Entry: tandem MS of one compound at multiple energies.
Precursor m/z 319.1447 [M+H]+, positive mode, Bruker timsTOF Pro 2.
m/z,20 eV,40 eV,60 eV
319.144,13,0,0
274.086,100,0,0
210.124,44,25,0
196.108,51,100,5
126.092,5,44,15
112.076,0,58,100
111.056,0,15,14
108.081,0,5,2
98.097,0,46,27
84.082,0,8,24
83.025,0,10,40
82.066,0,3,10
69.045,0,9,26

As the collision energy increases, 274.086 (C10H16N3O4S+) gives way to 112.076 (C6H10NO+) as the dominant ion.
Formula: C12H22N4O4S. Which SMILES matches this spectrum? Cc1noc(C2CN(CCS(=O)(=O)N(C)C)CC(C)O2)n1.
